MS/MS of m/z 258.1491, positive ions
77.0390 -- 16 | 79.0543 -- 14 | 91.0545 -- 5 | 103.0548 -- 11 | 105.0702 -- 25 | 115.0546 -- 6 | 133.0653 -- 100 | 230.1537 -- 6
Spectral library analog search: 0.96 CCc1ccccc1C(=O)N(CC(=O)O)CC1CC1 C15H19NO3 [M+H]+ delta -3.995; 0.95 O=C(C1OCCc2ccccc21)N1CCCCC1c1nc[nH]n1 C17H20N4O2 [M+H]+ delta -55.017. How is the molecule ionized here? [M+H-NH3]+. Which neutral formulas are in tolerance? C16H22N2O2 (+0.9 ppm), C9H22N8S (-1.6 ppm), C14H27O3P (-5.1 ppm), C14H21F3N2 (+9.8 ppm); 9 CHNOPSFCl formulas within 10 ppm. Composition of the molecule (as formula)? C16H22N2O2. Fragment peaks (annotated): 133.0653 C9H9O+; 105.0702 C8H9+; 77.0390 C6H5+. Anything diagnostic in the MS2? 91.0545 = benzyl/tropylium; 77.0390 = phenyl. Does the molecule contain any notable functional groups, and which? amide; benzene ring. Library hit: N-(1-carbamoylcyclohexyl)-2-ethylbenzamide. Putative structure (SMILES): CCc1ccccc1C(=O)NC1(C(N)=O)CCCCC1. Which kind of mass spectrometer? Bruker timsTOF Pro 2. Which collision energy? 20/40/60 eV combined. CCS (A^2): 158.4.
